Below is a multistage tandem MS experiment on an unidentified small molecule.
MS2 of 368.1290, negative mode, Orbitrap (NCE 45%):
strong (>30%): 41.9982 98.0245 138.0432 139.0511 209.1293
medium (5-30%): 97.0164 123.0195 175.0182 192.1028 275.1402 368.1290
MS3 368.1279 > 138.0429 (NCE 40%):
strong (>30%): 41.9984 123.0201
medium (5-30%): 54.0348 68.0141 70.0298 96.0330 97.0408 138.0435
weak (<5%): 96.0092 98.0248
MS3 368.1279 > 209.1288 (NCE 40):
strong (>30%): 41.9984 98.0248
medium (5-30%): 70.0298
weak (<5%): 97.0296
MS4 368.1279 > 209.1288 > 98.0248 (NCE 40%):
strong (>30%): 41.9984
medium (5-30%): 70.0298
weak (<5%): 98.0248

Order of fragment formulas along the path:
C16H22N3O5S- -(C10H16NO3S)-> C6H6N2O2-
C16H22N3O5S- -(C5H5NO3S)-> C11H17N2O2- -(C7H13N)-> C4H4NO2-
{"adduct": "[M-H]-", "formula": "C16H23N3O5S", "smiles": "Cc1noc(C)c1S(=O)(=O)NC(=O)C1CC(=O)N(C2CCCCC2)C1"}
